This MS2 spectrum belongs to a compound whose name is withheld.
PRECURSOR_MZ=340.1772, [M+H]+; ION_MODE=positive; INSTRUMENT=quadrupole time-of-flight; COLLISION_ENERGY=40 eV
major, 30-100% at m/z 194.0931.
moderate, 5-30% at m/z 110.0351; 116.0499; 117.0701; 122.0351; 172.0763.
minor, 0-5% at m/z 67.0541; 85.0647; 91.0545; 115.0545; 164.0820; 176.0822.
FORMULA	C18H21N5O2
SMILES	CN(Cc1ccc(C#N)cc1)C(=O)Nc1ccnn1CC1CCOC1
